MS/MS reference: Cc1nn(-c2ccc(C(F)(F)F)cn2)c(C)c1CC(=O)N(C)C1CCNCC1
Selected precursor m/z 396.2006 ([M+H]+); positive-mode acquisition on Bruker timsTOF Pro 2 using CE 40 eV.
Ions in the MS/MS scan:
strong (>30%): 254.0907 [C12H11F3N3+] 313.1278 [C14H16F3N4O+]
medium (5-30%): 84.0814 [C5H10N+] 282.0859 [C13H11F3N3O+]
weak (<5%): 115.1237 [C6H15N2+]
